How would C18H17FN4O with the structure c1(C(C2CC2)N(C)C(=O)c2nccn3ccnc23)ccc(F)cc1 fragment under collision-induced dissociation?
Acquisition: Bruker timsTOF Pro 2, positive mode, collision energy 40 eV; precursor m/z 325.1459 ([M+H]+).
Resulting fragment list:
strong (>30%): 109.045 149.077
medium (5-30%): 129.070 134.053 147.061 159.067
weak (<5%): 83.030 118.040 121.045 127.054 128.062 132.056 133.046 177.077
CCS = 170.1
